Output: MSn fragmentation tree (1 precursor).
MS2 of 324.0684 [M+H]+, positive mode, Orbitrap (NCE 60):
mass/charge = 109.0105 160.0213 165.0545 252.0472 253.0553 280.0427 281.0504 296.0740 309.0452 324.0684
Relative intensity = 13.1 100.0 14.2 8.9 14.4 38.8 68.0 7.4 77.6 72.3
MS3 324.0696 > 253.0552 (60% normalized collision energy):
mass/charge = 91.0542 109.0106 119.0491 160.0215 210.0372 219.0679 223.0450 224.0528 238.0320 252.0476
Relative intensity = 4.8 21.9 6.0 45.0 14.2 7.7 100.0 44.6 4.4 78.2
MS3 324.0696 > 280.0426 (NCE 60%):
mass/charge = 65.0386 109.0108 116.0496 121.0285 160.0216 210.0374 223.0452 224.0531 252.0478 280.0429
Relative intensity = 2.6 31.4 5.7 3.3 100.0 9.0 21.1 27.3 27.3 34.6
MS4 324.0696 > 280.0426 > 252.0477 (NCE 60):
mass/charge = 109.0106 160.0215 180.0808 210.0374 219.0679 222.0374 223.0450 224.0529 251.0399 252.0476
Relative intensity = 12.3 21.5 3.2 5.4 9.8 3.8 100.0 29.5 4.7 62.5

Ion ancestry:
C18H14NO3S+ -(C2H4O)-> C16H10NO2S+ -(CO)-> C15H10NOS+
1. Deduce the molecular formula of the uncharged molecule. C18H13NO3S
2. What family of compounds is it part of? Benzopyrans / 1-benzopyrans
3. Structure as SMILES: c1ccc2sc(-c3coc4cc(O)c(CC)cc4c3=O)nc2c1
